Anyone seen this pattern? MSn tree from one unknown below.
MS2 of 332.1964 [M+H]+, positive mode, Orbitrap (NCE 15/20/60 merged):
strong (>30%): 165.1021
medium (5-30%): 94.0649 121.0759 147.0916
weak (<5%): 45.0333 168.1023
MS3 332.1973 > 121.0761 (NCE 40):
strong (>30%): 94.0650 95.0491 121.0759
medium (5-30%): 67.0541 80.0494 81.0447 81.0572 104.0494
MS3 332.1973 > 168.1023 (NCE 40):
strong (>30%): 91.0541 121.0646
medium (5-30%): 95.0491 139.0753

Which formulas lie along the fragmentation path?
C18H26N3O3+ -(C11H17NO3)-> C7H9N2+
C18H26N3O3+ -(C9H12N2O)-> C9H14NO2+
- Write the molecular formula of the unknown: C18H25N3O3
- SMILES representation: COc1ccc(OC)c(CNC2CCCc3c2cnn3CCO)c1
